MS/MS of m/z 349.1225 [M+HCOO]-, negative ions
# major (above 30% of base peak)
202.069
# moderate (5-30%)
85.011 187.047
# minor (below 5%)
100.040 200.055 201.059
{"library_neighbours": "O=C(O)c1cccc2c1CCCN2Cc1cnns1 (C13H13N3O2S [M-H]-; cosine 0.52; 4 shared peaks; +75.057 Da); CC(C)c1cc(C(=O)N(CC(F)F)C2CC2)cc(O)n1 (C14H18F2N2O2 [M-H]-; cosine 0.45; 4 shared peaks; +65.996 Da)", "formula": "C16H20N2O2S", "fragments": "202.069 C12H12NS-, 200.055 C12H10NS-, 187.047 C11H9NS-", "smiles": "Cc1ccc(-c2nc(C)sc2CC(=O)NC(C)CO)cc1", "instrument": "Bruker timsTOF Pro 2", "collision_energy": "40 eV", "ccs": "187.7"}
